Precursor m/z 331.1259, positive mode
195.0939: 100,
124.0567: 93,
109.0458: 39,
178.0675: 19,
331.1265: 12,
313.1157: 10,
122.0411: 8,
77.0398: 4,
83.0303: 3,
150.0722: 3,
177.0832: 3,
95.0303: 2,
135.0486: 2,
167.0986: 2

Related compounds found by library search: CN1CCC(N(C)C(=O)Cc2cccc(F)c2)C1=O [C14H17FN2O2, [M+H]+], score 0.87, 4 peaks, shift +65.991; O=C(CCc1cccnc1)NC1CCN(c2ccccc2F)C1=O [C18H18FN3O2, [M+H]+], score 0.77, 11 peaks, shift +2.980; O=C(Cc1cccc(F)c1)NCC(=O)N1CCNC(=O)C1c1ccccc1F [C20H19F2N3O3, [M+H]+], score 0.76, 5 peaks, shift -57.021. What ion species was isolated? [M+H]+. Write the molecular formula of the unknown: C18H16F2N2O2. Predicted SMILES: O=C(Cc1ccccc1F)NC1CCN(c2ccccc2F)C1=O. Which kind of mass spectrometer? Bruker timsTOF Pro 2. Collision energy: stepped 20/40/60 eV. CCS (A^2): 174.2.
